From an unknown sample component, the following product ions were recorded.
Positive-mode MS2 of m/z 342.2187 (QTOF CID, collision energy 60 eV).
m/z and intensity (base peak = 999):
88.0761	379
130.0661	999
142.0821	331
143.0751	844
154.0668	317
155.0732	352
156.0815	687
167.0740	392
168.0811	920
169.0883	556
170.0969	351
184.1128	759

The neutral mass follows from [M+H]+ as 342.2187 - 1.0073 = 341.2114 Da.
A 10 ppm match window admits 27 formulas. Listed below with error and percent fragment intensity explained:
C11H29FN7O2P +2.9 ppm, 72%
C20H27N3O2 +3.2 ppm, 95%
C25H27N -8.6 ppm, 90%
Annotation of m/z 88.0761 as C4H10NO+ requires C20H27N3O2; C25H27N cannot supply it.
Given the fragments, C20H27N3O2 is the most plausible formula (+3.2 ppm; RDBE 9).
Diagnostic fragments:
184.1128 C13H14N+, loss of C7H14N2O2
169.0883 C12H11N+, loss of C8H17N2O2
168.0811 C12H10N+, loss of C8H18N2O2
167.0740 C12H9N+, loss of C8H19N2O2
156.0815 C11H10N+, loss of C9H18N2O2
155.0732 C11H9N+, loss of C9H19N2O2
143.0751 C10H9N+, loss of C10H19N2O2
130.0661 C9H8N+, loss of C11H20N2O2
88.0761 C4H10NO+, loss of C16H18N2O
Structure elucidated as O=C(CCN1CCCCC1c1cc2ccccc2[nH]1)N1CCOCC1; its formula is C20H27N3O2.
